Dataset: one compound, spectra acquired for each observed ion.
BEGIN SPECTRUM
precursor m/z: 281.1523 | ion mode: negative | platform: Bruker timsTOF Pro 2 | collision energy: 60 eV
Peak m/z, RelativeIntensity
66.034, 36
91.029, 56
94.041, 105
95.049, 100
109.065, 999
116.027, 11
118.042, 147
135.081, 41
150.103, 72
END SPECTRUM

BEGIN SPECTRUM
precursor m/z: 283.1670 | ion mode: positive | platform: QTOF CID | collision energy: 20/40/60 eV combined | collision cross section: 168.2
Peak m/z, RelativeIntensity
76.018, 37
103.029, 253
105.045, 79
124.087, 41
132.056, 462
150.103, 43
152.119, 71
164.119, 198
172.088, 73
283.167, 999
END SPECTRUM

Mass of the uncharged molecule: 282.1596 from 281.1523 as [M-H]-; 282.1597 from 283.1670 as [M+H]+.
- Which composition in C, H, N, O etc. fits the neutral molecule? C15H18N6
- Note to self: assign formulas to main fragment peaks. from the [M+H]+ precursor, 172.088 C10H10N3+; 164.119 C9H14N3+; 132.056 C7H6N3+; 105.045 C6H5N2+; 103.029 C6H3N2+
- SMILES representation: CCc1nnc2n1CC(CNc1ccc(C#N)cn1)CC2
